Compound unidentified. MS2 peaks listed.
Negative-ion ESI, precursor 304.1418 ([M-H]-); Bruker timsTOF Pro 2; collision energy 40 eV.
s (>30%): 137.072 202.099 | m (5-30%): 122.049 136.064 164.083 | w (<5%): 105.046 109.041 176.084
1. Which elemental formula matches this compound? C14H19N5O3
2. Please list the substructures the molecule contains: phenol; alcohol; tertiary amine; pyrrolidine; pyrimidine
3. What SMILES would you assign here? CCc1cc(O)nc(CN2CC(O)CC2c2nc(C)no2)n1
